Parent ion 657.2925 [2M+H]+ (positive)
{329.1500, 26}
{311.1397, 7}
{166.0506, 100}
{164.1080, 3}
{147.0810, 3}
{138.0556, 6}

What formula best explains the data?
C18H20N2O4
Structural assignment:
Cc1cc(O)cc(=O)n1CC(=O)NC1c2ccccc2CCC1O
MS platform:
Bruker timsTOF Pro 2
Which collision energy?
20/40/60 eV combined
Collision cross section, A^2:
256.4
